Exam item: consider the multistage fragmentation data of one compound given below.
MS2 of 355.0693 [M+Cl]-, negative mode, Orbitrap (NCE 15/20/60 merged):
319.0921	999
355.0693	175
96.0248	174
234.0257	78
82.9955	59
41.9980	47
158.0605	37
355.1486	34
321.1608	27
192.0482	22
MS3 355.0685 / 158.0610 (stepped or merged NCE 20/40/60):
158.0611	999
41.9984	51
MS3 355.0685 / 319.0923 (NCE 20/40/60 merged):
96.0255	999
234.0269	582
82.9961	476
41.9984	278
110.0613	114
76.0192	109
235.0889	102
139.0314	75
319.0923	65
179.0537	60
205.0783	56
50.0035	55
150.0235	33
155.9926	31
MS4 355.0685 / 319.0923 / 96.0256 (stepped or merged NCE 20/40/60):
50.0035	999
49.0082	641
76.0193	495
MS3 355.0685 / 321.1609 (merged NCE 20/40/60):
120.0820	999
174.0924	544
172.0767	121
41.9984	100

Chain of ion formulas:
C16H17ClFN2O2S-, minus ClH gives C16H16FN2O2S-, minus C11H13NO2S gives C5H3FN-
{"formula": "C16H17FN2O2S", "smiles": "O=C(NC(c1cccs1)C1CCOCC1)c1cncc(F)c1"}
